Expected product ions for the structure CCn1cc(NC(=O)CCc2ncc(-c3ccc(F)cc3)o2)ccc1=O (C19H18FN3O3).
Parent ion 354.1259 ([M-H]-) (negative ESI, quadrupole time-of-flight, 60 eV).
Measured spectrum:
low, up to 5%: 145.0403 / 145.0454 / 160.0561 / 160.0610 [C9H8N2O-] / 171.0598
mid, 5 to 30%: 66.0349 [C4H4N-] / 94.0306 / 119.0320 / 120.0257 / 125.0391 / 135.0198 / 152.0505 / 161.0384 / 162.0358 / 162.0427 / 171.0488 / 172.0550 [C11H7FN-] / 188.0511
high, over 30%: 95.0313 / 108.0331
Collision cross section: 188.1
